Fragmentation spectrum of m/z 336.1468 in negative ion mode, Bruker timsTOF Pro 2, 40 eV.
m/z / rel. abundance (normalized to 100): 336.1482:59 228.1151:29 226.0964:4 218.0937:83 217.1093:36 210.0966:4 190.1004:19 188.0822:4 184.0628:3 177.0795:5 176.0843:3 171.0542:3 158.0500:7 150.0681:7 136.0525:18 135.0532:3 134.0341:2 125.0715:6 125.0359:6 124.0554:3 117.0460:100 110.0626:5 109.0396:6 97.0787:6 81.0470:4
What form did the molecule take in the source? [M-H]-. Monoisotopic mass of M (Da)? 337.1539. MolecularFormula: C18H19N5O2. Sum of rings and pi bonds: 12. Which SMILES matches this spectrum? Cc1[nH]ncc1C(=O)N1CCC(c2nc(-c3ccccc3)no2)CC1.
